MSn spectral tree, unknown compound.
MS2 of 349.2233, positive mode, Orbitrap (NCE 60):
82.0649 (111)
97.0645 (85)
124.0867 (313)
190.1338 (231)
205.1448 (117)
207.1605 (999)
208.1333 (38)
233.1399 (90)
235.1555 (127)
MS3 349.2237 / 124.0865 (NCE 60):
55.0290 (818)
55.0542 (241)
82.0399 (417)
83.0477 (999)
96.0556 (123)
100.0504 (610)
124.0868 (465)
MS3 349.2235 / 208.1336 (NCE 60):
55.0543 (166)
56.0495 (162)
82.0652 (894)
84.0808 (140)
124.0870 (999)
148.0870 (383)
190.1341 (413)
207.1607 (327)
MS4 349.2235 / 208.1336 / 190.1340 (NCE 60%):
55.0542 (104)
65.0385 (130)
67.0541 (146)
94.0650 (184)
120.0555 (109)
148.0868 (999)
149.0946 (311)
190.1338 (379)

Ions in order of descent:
C18H29N4O3+, minus C12H19NO3 gives C6H10N3+
C18H29N4O3+, minus C6H11N3O gives C12H18NO2+
1. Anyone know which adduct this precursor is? [M+H]+
2. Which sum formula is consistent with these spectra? C18H28N4O3
3. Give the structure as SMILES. O=C(C(O)C1CCOCC1)N1CCC(c2nnc3n2CCCC3)CC1
